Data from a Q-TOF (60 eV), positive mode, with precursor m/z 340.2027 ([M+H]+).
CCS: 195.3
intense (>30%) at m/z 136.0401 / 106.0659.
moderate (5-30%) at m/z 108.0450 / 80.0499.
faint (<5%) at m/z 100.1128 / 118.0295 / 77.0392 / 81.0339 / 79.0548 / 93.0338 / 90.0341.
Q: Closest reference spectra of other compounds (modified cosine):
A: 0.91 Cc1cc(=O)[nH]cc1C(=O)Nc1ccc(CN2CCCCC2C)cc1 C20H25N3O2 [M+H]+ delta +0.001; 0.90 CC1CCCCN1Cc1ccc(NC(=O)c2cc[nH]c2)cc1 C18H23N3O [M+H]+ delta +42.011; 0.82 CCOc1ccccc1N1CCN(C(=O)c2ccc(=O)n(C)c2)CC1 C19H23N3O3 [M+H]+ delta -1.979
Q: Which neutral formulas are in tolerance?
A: C11H27FN7O2P (+1.9 ppm), C20H25N3O2 (+2.2 ppm), C13H22FN9O (+6.7 ppm), C15H23F2N7 (-8.5 ppm); 29 CHNOPSFCl formulas within 10 ppm
Q: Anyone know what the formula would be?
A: C20H25N3O2
Q: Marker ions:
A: 77.0392 = phenyl
Q: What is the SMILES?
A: Cc1cc(=O)[nH]cc1C(=O)Nc1ccc(CN2CCCCCC2)cc1
